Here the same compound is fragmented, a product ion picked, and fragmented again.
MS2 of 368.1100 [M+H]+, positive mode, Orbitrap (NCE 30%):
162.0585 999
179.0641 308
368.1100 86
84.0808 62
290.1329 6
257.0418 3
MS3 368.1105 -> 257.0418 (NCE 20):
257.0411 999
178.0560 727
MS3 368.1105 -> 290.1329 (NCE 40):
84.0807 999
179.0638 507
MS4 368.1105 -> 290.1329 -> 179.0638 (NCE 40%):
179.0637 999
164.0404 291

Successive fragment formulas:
C16H22N3O3S2+ -(CH2O2S)-> C15H20N3OS+ -(C6H9NO)-> C9H11N2S+
{"formula": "C16H21N3O3S2", "smiles": "C1CCN(S(C)(=O)=O)C(C(=O)Nc2nc3cc(C)cc(C)c3s2)C1"}
